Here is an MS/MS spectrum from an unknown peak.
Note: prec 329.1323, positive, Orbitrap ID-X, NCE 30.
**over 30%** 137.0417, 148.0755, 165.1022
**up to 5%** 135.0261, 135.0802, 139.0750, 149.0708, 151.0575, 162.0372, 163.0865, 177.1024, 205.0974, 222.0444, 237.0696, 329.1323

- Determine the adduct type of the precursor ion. [M+H]+
- Annotate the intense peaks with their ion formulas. 165.1022 C9H13N2O+, 163.0865 C9H11N2O+, 148.0755 C9H10NO+, 137.0417 C8H9S+
- Precursor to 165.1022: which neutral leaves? C9H8OS
- Molecular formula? C18H20N2O2S
- Groups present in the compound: amide, methoxy, thioether, benzene ring
- SMILES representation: COc1cc(C=NNC(=O)CSc2ccccc2C)ccc1C
